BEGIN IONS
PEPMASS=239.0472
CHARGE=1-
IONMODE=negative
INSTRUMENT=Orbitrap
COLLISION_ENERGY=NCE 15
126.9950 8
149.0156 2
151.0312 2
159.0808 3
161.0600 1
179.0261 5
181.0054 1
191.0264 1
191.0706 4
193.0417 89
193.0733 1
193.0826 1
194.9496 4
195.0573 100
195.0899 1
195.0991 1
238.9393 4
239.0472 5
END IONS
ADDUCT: [M-H]-
PRECURSOR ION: C12H12ClO3-
FORMULA: C12H13ClO3
RDBE: 6
SMILES: O=C(O)C1(c2ccc(Cl)cc2)CCOCC1
